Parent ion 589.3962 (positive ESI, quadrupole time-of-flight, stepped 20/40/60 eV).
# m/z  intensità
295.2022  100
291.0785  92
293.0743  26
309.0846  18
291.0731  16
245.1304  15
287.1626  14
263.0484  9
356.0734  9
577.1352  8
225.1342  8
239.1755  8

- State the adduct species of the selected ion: [2M+H]+
- Neutral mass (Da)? 294.1943
- What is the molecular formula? C16H26N2O3
- What's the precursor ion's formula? C32H53N4O6+
- SMILES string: CCC(=O)N1CCOC2(CCN(C(=O)C3CC3C)CC2)C1
